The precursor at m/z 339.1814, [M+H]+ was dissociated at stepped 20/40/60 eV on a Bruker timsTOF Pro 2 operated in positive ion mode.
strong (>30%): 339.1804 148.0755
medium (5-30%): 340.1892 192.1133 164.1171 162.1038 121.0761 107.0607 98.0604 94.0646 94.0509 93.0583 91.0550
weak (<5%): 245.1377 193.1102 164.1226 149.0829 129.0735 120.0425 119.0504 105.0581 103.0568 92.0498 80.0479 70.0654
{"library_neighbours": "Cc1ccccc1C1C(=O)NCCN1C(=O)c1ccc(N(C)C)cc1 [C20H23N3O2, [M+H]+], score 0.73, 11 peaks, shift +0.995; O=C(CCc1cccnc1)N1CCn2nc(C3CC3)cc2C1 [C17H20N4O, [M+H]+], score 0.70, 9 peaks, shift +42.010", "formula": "C19H22N4O2", "fragments": "192.1133 C10H14N3O+, 148.0755 C9H10NO+, 121.0761 C7H9N2+", "diagnostic_ions": "91.0550 = benzyl/tropylium", "smiles": "O=C(C1NCCOc2ccccc21)N1CCN(c2ccncc2)CC1", "name": "5-[4-(pyridin-4-yl)piperazine-1-carbonyl]-2,3,4,5-tetrahydro-1,4-benzoxazepine"}
